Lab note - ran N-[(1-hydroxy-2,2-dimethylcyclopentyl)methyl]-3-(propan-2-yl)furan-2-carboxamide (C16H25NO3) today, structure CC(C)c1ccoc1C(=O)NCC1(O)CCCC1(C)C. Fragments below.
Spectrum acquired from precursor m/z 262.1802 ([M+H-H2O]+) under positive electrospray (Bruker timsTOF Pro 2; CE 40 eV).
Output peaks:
**Big peaks [above 30% of base peak]** 137.0601 [C8H9O2+]
**Mid-size peaks [5-30%]** 91.0546 [C7H7+]; 109.0651 [C7H9O+]; 109.0287 [C6H5O2+]; 81.0702 [C6H9+]; 119.0496 [C8H7O+]; 79.0546 [C6H7+]; 77.0390 [C6H5+]
**Small peaks [below 5%]** 95.0494 [C6H7O+]; 93.0702 [C7H9+]; 107.0496 [C7H7O+]
Ion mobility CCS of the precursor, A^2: 170.5
